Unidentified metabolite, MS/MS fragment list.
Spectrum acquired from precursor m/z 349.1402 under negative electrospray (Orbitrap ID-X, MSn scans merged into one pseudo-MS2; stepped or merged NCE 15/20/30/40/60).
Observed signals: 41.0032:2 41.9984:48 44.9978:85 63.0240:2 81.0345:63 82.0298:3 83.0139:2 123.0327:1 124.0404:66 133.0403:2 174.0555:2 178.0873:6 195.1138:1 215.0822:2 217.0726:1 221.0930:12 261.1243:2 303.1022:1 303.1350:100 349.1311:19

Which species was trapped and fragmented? [M+HCOO]-
Precursor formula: C17H21N2O6-
m/z 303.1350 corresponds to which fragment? C16H19N2O4-
Peaks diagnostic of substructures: 41.9984 = cyanate
What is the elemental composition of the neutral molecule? C16H20N2O4
Which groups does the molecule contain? amide, furan
Structure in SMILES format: Cc1occc1C(=O)NCCCCNC(=O)c1ccoc1C
